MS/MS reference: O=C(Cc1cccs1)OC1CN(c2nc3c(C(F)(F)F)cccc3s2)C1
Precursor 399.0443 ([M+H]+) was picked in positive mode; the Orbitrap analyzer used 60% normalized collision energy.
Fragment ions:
peak 97.011 / 19 (C5H5S+); peak 159.048 / 14; peak 173.051 / 27; peak 190.012 / 4; peak 197.017 / 2 (C11H5N2S+); peak 199.014 / 4 (C8H5F2N2S+); peak 211.014 / 4 (C9H5F2N2S+); peak 216.015 / 8; peak 217.023 / 52 (C11H6FN2S+); peak 237.029 / 100 (C11H7F2N2S+); peak 247.015 / 2; peak 257.035 / 4 (C11H8F3N2S+)
